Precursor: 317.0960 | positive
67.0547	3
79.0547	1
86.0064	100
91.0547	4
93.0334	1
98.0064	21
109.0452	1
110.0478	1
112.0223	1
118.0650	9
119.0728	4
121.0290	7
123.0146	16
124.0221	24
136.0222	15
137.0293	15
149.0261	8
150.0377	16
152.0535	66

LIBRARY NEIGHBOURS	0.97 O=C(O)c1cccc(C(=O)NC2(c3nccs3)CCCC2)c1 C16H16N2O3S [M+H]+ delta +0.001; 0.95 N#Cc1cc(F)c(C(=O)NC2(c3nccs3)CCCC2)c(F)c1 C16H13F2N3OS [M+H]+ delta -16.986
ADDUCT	[M+H]+
FORMULA	C16H16N2O3S
FRAGMENTS	152.0535 C8H10NS+; 124.0221 C6H6NS+; 86.0064 C3H4NS+
SMILES	s1ccnc1C1(NC(=O)c2ccc(C(=O)O)cc2)CCCC1
INSTRUMENT	Bruker timsTOF Pro 2
COLLISION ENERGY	60 eV
CCS	174.0
